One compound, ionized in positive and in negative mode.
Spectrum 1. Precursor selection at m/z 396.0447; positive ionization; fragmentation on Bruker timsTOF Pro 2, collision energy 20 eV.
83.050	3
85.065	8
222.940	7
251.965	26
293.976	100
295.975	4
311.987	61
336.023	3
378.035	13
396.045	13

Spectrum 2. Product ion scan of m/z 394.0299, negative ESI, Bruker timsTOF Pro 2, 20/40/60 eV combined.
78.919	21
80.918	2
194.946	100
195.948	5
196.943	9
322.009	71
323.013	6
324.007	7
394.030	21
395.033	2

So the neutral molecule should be 395.0374 from 396.0447 as [M+H]+, 395.0372 from 394.0299 as [M-H]-.
Provide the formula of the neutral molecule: C17H18BrNO5
Which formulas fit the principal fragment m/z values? from the [M-H]- precursor, 322.009 C14H13BrNO3-, 194.946 C8H4BrO-, 78.919 Br-
What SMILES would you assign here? O=C(O)CCN(C(=O)c1cc2cc(Br)ccc2o1)C1CCOCC1
